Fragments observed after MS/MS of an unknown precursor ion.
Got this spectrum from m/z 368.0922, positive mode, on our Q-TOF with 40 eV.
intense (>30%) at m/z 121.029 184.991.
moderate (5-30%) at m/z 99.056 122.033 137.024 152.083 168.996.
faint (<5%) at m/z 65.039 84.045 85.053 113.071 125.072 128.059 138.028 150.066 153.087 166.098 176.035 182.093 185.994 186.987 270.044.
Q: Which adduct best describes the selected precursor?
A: [M+H]+
Q: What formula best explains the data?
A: C15H17N3O6S
Q: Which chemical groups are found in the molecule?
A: sulfonamide, benzene ring, morpholine
Q: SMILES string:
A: CCc1nnc(C2CN(S(=O)(=O)c3ccc4c(c3)OCO4)CCO2)o1
